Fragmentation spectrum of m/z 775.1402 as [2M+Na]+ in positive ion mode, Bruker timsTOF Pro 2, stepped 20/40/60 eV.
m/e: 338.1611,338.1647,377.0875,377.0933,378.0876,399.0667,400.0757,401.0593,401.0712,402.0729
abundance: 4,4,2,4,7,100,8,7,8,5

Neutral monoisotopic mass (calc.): 376.0763. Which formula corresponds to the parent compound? C14H20N2O6S2.
